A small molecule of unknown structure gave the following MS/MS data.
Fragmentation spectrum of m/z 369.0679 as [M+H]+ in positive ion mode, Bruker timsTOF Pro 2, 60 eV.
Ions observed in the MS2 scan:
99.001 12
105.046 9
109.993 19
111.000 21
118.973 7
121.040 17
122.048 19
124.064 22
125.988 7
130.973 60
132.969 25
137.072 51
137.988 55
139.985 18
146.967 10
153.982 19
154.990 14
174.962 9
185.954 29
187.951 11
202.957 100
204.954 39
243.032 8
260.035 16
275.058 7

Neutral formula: C16H17ClN2O4S
functional_groups: amide; methoxy; benzene ring; pyridine; aryl chloride
In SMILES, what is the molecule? CCS(=O)(=O)c1ccc(Cl)cc1C(=O)N(C)c1ccc(OC)nc1
